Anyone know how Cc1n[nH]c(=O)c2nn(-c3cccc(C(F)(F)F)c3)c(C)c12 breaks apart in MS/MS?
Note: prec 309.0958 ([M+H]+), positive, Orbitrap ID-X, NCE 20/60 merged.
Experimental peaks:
309.0957(999) (C14H12F3N4O+)
278.0539(30) (C13H7F3N3O+)
266.0900(22)
253.0581(35)
219.0730(20)
186.0525(225)
145.0259(36) (C7H4F3+)
